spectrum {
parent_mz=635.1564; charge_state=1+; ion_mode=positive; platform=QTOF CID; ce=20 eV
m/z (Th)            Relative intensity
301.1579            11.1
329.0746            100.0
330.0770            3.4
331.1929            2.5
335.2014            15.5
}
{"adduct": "[2M+Na]+", "neutral_mass": "306.0838", "formula": "C15H15FN2O2S", "precursor_ion": "C30H30F2N4NaO4S2+"}
